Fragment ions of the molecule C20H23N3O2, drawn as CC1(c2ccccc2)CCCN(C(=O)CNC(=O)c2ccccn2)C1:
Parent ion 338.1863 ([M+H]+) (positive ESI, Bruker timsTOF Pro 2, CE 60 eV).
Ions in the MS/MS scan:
(78.0344, 1000) <C5H4N+>
(81.0706, 21) <C6H9+>
(91.0549, 552) <C7H7+>
(96.0449, 23) <C5H6NO+>
(105.0703, 90) <C8H9+>
(106.0293, 484) <C6H4NO+>
(115.0549, 26) <C9H7+>
(117.0705, 107) <C9H9+>
(131.0856, 32) <C10H11+>
(135.0558, 162) <C7H7N2O+>
CCS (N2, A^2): 177.2
